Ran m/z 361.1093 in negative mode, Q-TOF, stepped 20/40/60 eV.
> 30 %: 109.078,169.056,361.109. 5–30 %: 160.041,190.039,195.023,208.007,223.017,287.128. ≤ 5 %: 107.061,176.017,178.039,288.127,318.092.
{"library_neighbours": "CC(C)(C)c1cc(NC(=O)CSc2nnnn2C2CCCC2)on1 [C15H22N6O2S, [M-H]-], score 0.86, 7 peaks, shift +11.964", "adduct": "[M-H]-", "formula": "C15H18N6O3S", "fragments": "223.017 C9H7N2O3S-, 208.007 C9H6NO3S-, 195.023 C8H7N2O2S-, 169.056 C6H9N4S-, 160.041 C9H6NO2-, 109.078 C6H9N2-", "smiles": "c1(C)ccc(NC(=O)CSc2nnnn2C2CCCC2)cc1[N+](=O)[O-]", "name": "2-[(1-cyclopentyl-1H-1,2,3,4-tetrazol-5-yl)sulfanyl]-N-(4-methyl-3-nitrophenyl)acetamide"}
